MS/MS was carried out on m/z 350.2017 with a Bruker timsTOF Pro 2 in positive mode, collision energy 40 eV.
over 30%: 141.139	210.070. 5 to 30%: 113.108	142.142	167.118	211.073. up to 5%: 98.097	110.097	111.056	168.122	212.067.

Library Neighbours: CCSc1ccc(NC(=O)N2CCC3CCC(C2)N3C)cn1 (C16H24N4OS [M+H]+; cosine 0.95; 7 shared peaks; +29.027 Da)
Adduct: [M+H]+
Neutral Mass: 349.1936
Formula: C17H27N5OS
Fragments: 210.070 C9H12N3OS+, 167.118 C9H15N2O+, 141.139 C8H17N2+
Smiles: CN1C2CCC1CN(C(=O)Nc1nnc(CC3CCCC3)s1)CC2
